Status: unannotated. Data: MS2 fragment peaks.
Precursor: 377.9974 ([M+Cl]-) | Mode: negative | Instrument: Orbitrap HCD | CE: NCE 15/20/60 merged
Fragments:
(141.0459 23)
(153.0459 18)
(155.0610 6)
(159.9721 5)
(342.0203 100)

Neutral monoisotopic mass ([M+Cl]-): 377.9974 - 34.9694 = 343.0280 Da
Elemental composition C17H11Cl2N3O (+0.2 ppm, RDBE 13), picked from 59 formulas within 5 ppm.
So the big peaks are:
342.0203 C17H10Cl2N3O-, loss of hydrogen chloride (ClH)
159.9721 C6H4Cl2N-, loss of C11H7ClN2O
155.0610 C10H7N2-, loss of C7H4Cl3NO
153.0459 C10H5N2-, loss of C7H6Cl3NO
141.0459 C9H5N2-, loss of C8H6Cl3NO
Fragmentation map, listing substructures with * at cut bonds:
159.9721 *Nc1cccc(Cl)c1Cl
155.0610 *Cn1cc(C#N)c2ccccc21
153.0459 *Cn1cc(C#N)c2ccccc21
141.0459 *n1cc(C#N)c2ccccc21
ID: c1(Cl)c(Cl)cccc1NC(=O)Cn1cc(C#N)c2ccccc21  FORMULA: C17H11Cl2N3O
